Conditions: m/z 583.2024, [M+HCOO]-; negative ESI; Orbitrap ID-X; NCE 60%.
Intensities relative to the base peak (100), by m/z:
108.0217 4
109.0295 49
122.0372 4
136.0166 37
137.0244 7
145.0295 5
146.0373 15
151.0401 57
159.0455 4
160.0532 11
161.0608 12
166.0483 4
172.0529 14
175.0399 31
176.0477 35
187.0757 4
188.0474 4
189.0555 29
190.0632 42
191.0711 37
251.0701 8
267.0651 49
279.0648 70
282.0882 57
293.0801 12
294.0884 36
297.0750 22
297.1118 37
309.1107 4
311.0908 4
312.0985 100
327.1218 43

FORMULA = C26H34O12
NAME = challenge-125
SMILES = COc1cc(C(O)C2COC(c3ccc(OC4OC(CO)C(O)C(O)C4O)c(OC)c3)C2CO)ccc1O
